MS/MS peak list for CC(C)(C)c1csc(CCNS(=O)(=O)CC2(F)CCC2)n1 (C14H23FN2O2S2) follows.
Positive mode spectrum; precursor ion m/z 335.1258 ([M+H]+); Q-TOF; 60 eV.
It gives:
99.0271 72
100.0219 31
112.0224 32
113.0419 68
138.0376 99
139.0463 43
140.0533 625
152.0537 241
153.0610 206
155.0769 999
167.0647 120
168.0847 177
